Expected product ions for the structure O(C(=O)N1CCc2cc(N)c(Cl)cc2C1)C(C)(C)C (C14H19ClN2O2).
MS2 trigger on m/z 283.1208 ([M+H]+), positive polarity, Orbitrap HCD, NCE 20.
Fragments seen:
major (>30%): 227.0588 [C10H12ClN2O2+]	227.0391	183.0681 [C9H12ClN2+]
moderate (5-30%): 283.1214 [C14H20ClN2O2+]	209.0476 [C10H10ClN2O+]
